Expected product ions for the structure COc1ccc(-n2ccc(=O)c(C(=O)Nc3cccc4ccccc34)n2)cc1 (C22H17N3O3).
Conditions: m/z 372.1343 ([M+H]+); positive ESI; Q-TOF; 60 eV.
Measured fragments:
(77.0387,23) = C6H5+
(104.0499,25)
(116.0498,19)
(127.0547,44) = C10H7+
(130.0530,49)
(132.0448,94)
(142.0529,37) = C9H6N2+
(146.0604,44)
(147.0682,33)
(158.0479,62) = C9H6N2O+
(174.0551,14)
(179.0609,100)
Ion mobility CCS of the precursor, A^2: 191.5
